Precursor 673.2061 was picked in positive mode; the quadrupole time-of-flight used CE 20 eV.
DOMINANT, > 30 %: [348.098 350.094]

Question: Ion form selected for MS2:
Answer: [2M+Na]+
Question: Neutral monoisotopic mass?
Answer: 325.1081
Question: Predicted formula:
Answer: C16H20ClNO4
